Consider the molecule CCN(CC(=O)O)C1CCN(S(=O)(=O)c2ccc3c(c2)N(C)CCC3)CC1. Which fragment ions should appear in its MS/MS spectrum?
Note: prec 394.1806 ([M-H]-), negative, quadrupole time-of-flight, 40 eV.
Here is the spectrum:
157.1060 (17), 210.0590 (81), 211.0416 (13), 225.0695 (100), 350.1907 (51), 394.1763 (45)
Ion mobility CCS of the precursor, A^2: 209.3
